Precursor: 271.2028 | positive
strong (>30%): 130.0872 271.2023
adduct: [M+H]+
neutral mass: 270.1943
formula: C14H26N2O3
groups: amide; alcohol; tertiary amine; pyrrolidine
smiles: C1(NC(=O)C(C)N2CC(O)C(O)C2)CCC(C)CC1
instrument: Bruker timsTOF Pro 2
collision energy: 20 eV
ccs: 172.0
